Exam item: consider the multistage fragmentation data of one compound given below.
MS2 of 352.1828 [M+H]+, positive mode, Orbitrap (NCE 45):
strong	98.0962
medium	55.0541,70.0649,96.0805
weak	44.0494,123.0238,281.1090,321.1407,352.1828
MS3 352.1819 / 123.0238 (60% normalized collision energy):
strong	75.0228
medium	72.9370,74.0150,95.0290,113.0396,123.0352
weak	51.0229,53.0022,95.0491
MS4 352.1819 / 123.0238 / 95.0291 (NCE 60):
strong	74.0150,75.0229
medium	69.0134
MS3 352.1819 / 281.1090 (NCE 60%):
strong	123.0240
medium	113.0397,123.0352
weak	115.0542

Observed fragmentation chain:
C21H23FN3O+, minus C14H19N3 gives C7H4FO+, minus CO gives C6H4F+
C21H23FN3O+, minus C4H9N gives C17H14FN2O+
FORMULA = C21H22FN3O
SMILES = CN1CCC(c2c[nH]c3ccc(NC(=O)c4ccc(F)cc4)cc23)CC1
